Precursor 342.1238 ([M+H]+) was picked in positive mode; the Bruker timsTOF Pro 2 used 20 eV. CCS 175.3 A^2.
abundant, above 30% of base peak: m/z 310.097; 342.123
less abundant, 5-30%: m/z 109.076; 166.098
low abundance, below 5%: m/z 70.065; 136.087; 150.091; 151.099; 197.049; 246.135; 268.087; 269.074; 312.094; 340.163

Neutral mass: 341.1158. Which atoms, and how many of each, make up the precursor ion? C13H20N5O4S+. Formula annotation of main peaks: 310.097 C12H16N5O3S+, 166.098 C8H12N3O+, 151.099 C7H11N4+. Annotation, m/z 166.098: C8H12N3O+. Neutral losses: CH4O (methanol) to 310.097. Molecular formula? C13H19N5O4S. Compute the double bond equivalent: 7. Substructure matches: methoxy, sulfonamide. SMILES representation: COCc1nc2n(n1)CCCC2NS(=O)(=O)c1c(C)noc1C.
